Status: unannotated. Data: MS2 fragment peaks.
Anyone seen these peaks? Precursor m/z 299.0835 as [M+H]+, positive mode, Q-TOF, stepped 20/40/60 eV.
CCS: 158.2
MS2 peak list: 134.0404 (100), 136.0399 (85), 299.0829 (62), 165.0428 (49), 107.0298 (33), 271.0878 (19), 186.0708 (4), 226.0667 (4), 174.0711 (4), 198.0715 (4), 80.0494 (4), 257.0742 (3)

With [M+H]+ as the ion type, we get M = 299.0835 - 1.0073 = 298.0762.
53 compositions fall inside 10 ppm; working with C16H11FN2O3 (+2.9 ppm; RDBE 12).
Top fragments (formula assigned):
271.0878 C15H12FN2O2+, loss of carbon monoxide (CO)
257.0742 C14H10FN2O2+, loss of C2H2O
226.0667 C14H9FNO+, loss of C2H3NO2
198.0715 C13H9FN+, loss of C3H3NO3
186.0708 C12H9FN+, loss of C4H3NO3
134.0404 C8H5FN+, loss of C8H7NO3
107.0298 C7H4F+, loss of C9H8N2O3
80.0494 C5H6N+, loss of C11H6FNO3
For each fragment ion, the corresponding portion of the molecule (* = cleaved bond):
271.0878 *COc1cccc(OCc2cc(F)ccc2C#N)c1N*
257.0742 *Nc1c(O*)cccc1OCc1cc(F)ccc1C#N
226.0667 *c1cccc(OCc2cc(F)ccc2C#N)c1*
134.0404 *Cc1cc(F)ccc1C#N
Thus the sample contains 4-fluoro-2-{[(3-oxo-3,4-dihydro-2H-1,4-benzoxazin-5-yl)oxy]methyl}benzonitrile (C16H11FN2O3), drawn as N#Cc1ccc(F)cc1COc1cccc2c1NC(=O)CO2.
